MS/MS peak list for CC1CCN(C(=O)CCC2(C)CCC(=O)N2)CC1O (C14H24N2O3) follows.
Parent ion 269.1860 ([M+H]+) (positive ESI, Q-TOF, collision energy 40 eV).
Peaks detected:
79.055 <14.2> [C6H7+] 81.070 <35.0> [C6H9+] 98.097 <100.0> [C6H12N+] 109.065 <57.5> [C7H9O+] 111.081 <34.0> [C7H11O+] 116.108 <34.7> [C6H14NO+] 137.060 <41.6> [C8H9O2+] 154.087 <61.3> [C8H12NO2+]
